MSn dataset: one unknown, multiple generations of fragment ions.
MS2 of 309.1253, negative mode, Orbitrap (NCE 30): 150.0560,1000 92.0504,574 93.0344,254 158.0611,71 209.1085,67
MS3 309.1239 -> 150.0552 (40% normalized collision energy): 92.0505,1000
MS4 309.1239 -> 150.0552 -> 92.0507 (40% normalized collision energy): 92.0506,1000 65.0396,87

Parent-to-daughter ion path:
C18H17N2O3- -(C10H9NO)-> C8H8NO2- -(C2H2O2)-> C6H6N-
{"adduct": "[M-H]-", "formula": "C18H18N2O3", "smiles": "C1(=O)CC(NC(=O)COc2ccccc2)CN1c1ccccc1", "name": "N-(5-oxo-1-phenylpyrrolidin-3-yl)-2-phenoxyacetamide"}
